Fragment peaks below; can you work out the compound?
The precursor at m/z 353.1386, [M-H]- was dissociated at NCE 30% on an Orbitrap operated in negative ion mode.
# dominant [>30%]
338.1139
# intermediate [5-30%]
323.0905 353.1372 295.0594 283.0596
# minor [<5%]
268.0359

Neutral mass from [M-H]-: 353.1386 + 1.0073 = 354.1459 Da.
Candidates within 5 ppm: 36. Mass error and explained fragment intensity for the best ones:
C19H24F2O2S -1.8 ppm, 100%
C13H23F5O5 -1.9 ppm, 100%
C21H22O5 -2.4 ppm, 100%
Parsimony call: C21H22O5 (-2.4 ppm, RDBE 11) beats C13H23F5O5, which covers the fragments equally but needs more heteroatom kinds.
Here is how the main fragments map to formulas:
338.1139 C20H18O5-, loss of a methyl radical (CH3)
323.0905 C19H15O5-, loss of C2H6
283.0596 C16H11O5-, loss of C5H10
268.0359 C15H8O5-, loss of C6H13
Which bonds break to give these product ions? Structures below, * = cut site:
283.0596 *c1c(OC)cc2oc(-c3ccc(O)cc3O)cc2c1OC
Biosynthetic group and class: Shikimates and Phenylpropanoids / Isoflavonoids / 2-arylbenzofurans
Structure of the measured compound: Gancaonin I, C21H22O5, CC(C)=CCc1c(OC)cc2oc(-c3ccc(O)cc3O)cc2c1OC.
